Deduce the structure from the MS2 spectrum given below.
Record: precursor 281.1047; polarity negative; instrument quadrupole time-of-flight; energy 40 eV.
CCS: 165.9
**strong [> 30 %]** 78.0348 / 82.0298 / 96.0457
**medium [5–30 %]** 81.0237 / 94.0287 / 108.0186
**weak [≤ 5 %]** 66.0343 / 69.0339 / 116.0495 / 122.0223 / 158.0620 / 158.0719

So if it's [M-H]-, the molecule itself is 281.1047 + 1.0073 = 282.1120 Da.
27 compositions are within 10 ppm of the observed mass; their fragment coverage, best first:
C15H14N4O2 +1.1 ppm, 100%
C12H15FN4O3 -3.0 ppm, 100%
C10H15ClN8 +4.1 ppm, 100%
C8H11FN10O +6.5 ppm, 100%
Same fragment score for C15H14N4O2 and C10H15ClN8; reported formula C15H14N4O2 (error +1.1 ppm, RDBE 11).
With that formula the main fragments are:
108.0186 C4H2N3O-, loss of C11H11NO
96.0457 C5H6NO-, loss of C10H7N3O
94.0287 C5H4NO-, loss of C10H9N3O
82.0298 C4H4NO-, loss of C11H9N3O
81.0237 C4H3NO-, loss of C11H10N3O
78.0348 C5H4N-, loss of C10H9N3O2
66.0343 C4H4N-, loss of C11H9N3O2
Which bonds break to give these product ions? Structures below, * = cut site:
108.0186 *C(=O)Nc1ccnn1*
96.0457 *Cc1cc(C)on1
94.0287 *Cc1cc(C)on1
82.0298 *c1cc(C)on1
The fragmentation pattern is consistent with Cc1cc(CC(=O)Nc2ccnn2-c2ccccc2)no1, formula C15H14N4O2.
